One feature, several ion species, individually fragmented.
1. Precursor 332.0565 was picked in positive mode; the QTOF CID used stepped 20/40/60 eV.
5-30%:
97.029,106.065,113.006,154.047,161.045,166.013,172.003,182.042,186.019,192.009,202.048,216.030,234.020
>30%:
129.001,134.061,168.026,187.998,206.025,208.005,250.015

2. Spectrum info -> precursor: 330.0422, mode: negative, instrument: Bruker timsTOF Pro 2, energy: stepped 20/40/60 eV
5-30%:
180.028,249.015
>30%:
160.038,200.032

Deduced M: 331.0492 from 332.0565 as [M+H]+; 331.0495 from 330.0422 as [M-H]-.
formula: C14H12F3NO3S
fragments: from the [M+H]+ precursor, 250.015 C9H7F3NO2S+, 234.020 C9H7F3NOS+, 202.048 C9H7F3NO+, 154.047 C8H6F2N+, 129.001 C5H5O2S+
smiles: Cc1occc1S(=O)CC(=O)Nc1ccccc1C(F)(F)F
name: 2-[(2-methylfuran-3-yl)sulfinyl]-N-[2-(trifluoromethyl)phenyl]acetamide
